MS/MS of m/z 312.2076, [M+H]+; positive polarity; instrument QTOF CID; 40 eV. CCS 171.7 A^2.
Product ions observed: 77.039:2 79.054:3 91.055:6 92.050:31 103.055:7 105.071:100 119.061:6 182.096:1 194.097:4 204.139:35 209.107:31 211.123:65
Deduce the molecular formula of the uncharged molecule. C19H25N3O
What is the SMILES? Cc1cccc(NCc2ccccc2CN2CCC(O)CC2)n1
Which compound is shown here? 1-[(2-{[(6-methylpyridin-2-yl)amino]methyl}phenyl)methyl]piperidin-4-ol
